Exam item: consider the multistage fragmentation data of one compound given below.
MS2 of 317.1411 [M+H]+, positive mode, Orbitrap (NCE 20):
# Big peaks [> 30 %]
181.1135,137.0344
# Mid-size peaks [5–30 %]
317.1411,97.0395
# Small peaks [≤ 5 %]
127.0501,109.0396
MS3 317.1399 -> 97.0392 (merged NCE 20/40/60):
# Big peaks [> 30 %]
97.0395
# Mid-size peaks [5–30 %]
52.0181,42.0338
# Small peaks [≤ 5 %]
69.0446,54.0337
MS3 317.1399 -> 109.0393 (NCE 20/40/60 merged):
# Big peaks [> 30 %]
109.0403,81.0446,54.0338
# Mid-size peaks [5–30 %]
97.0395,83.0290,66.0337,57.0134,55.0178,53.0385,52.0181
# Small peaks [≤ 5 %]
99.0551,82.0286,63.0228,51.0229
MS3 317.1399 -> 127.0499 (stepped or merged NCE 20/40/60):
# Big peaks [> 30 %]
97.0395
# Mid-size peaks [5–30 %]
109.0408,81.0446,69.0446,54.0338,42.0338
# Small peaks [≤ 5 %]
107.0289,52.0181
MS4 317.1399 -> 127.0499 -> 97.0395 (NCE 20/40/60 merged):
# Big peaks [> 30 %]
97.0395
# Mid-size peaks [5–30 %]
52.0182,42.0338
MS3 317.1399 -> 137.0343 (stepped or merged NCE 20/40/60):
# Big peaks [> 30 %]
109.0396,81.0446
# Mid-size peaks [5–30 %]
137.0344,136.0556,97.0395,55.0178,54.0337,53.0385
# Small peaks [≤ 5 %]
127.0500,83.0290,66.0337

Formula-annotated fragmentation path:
C16H18FN4O2+ -(C12H13FN2O)-> C4H5N2O+
C16H18FN4O2+ -(C11H13FN2O)-> C5H5N2O+
C16H18FN4O2+ -(C10H13FN2)-> C6H5N2O2+
{"formula": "C16H17FN4O2", "smiles": "O=C(Cn1ncccc1=O)N1CCN(c2ccc(F)cc2)CC1"}
